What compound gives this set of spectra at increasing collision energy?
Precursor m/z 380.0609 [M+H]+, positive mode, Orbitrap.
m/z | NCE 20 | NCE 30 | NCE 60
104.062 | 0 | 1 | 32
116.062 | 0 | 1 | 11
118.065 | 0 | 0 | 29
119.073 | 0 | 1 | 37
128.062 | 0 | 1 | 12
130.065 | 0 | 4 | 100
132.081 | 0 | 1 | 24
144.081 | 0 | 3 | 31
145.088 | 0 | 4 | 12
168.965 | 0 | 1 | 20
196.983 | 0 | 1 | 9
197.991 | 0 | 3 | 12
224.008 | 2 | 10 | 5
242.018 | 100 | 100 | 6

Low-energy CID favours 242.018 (C10H13BrNO+), whereas high-energy CID favours 130.065 (C9H8N+).
- Interpreted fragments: 242.018 C10H13BrNO+; 197.991 C8H9BrN+; 168.965 C7H6Br+; 145.088 C10H11N+; 144.081 C10H10N+; 132.081 C9H10N+; 130.065 C9H8N+; 128.062 C10H8+
- what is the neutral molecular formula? C16H18BrN3O3
- Connectivity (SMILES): Cc1cc(CNC(=O)N2CCOC(c3ccccc3Br)C2)on1
